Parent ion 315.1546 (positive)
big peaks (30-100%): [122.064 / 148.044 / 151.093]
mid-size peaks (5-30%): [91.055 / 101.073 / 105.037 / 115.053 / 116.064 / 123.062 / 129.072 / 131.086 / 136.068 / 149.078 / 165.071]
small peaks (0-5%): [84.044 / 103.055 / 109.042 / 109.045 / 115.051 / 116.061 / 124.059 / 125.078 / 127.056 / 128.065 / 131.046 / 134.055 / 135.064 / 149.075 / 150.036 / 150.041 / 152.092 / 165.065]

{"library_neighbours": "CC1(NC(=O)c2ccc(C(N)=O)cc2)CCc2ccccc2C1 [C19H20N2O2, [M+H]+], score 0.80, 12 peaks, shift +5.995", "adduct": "[M+H]+", "formula": "C15H23FN2O2S", "precursor_ion": "C15H24FN2O2S+", "fragments": "151.093 C10H12F+; 148.044 C5H10NO2S+; 122.064 C4H12NOS+", "smiles": "Cc1cc(C(C)NC(=O)NC(C)CS(C)=O)cc(C)c1F", "instrument": "Bruker timsTOF Pro 2", "collision_energy": "20/40/60 eV combined", "ccs": "171.7"}
